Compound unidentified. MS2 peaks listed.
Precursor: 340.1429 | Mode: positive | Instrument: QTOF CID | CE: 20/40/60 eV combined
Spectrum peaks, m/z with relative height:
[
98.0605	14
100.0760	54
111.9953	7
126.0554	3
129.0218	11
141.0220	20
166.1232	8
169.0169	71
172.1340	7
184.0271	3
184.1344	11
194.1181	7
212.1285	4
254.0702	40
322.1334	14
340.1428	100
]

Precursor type [M+H]+; M(neutral) = 340.1429 - 1.0073 = 339.1356 Da.
Taking C16H22ClN3O3 from the 52 candidates at 10 ppm (+1.9 ppm error, RDBE 7).
Interpreting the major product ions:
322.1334 C16H21ClN3O2+, loss of water (H2O)
254.0702 C11H13ClN3O2+, loss of C5H10O
184.1344 C10H18NO2+, loss of C6H5ClN2O
169.0169 C7H6ClN2O+, loss of C9H17NO2
166.1232 C10H16NO+, loss of C6H7ClN2O2
141.0220 C6H6ClN2+, loss of C10H17NO3
129.0218 C5H6ClN2+, loss of C11H17NO3
100.0760 C5H10NO+, loss of C11H13ClN2O2; methylene-morpholinium
98.0605 C5H8NO+, loss of C11H15ClN2O2
Solution: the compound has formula C16H22ClN3O3 and SMILES O=C(CN1CCOCC1C1CCCC1O)Nc1ccc(Cl)cn1.
